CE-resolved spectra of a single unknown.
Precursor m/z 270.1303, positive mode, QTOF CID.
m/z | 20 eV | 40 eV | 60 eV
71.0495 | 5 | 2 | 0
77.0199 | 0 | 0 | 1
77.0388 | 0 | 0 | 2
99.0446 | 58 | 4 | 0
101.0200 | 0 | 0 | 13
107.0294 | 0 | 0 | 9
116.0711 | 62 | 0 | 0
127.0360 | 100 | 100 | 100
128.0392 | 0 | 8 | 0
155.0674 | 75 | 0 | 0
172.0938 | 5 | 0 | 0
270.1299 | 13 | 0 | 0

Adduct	[M+H]+
Fragments	155.0674 C9H9F2+; 127.0360 C7H5F2+; 116.0711 C5H10NO2+; 99.0446 C5H7O2+
Formula	C14H17F2NO2
Smiles	CCC(NC(=O)C1CCOC1)c1cc(F)ccc1F
